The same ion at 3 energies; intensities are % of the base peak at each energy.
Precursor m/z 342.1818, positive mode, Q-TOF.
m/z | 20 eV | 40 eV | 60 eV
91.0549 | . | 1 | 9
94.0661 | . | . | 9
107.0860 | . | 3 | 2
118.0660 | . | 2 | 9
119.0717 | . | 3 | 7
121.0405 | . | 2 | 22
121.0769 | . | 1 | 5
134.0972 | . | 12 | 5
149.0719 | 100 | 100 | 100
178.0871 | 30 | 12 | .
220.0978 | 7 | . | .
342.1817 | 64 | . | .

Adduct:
[M+H]+
Can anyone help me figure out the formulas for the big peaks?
178.0871 C10H12NO2+, 149.0719 C8H9N2O+, 134.0972 C9H12N+, 121.0405 C6H5N2O+
Based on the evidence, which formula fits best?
C19H23N3O3
Structure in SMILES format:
COC(=O)CCN(C(=O)c1cnn2c1CCCC2)c1ccccc1C
